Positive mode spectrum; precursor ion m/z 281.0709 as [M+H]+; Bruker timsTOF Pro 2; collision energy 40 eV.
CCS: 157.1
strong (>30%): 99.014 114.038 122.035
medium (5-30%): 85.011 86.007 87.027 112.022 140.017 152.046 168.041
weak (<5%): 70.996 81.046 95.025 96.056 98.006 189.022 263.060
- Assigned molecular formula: C11H12N4O3S
- Annotation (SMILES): CCc1ncsc1C(=O)Nc1ccn(CC(=O)O)n1
- What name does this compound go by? 2-[3-(4-ethyl-1,3-thiazole-5-amido)-1H-pyrazol-1-yl]acetic acid
